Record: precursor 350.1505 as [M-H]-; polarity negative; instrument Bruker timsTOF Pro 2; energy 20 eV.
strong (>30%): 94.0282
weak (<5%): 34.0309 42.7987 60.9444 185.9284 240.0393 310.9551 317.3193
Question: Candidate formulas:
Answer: C15H22ClN7O (+1.0 ppm), C20H21N3O3 (-1.5 ppm), C14H26ClF4NO2 (-3.0 ppm); 54 CHNOPSFCl formulas within 10 ppm
Question: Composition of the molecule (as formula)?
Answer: C20H21N3O3
Question: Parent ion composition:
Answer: C20H20N3O3-
Question: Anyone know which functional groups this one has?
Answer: amide; methoxy; nitrile; benzene ring; pyridine; pyrrolidine
Question: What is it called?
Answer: 4-{2-[(2S,4R)-4-methoxy-2-[(pyridin-3-yloxy)methyl]pyrrolidin-1-yl]-2-oxoethyl}benzonitrile
Question: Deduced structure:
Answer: COC1CC(COc2cccnc2)N(C(=O)Cc2ccc(C#N)cc2)C1
